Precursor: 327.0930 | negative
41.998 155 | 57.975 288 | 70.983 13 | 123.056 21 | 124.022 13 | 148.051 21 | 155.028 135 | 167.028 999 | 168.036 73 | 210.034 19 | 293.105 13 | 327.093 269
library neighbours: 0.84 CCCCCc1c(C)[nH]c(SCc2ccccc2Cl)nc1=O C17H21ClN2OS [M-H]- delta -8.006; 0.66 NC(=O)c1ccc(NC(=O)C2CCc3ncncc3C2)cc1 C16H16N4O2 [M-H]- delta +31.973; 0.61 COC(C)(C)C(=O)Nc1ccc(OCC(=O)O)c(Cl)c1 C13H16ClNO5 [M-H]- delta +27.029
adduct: [M-H]-
formula: C16H16N4O2S
fragments: 167.028 C7H7N2OS-; 155.028 C6H7N2OS-; 41.998 CNO-
smiles: Cc1ccc(-c2noc(CSc3nc(=O)c(C)c(C)[nH]3)n2)cc1
instrument: Orbitrap ID-X
collision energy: NCE 20/30/60 merged
